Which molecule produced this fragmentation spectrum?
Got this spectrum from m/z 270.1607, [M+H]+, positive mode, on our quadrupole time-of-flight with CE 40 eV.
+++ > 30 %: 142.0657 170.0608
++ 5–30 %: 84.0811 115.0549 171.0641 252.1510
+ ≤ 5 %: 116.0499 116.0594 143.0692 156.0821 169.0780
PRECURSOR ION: C16H20N3O+
FORMULA: C16H19N3O
RDBE: 9
GROUPS: amide, primary amine, benzene ring, pyridine, pyrrolidine
SMILES: Cc1ccc2cccc(C(=O)N3CCCC3CN)c2n1
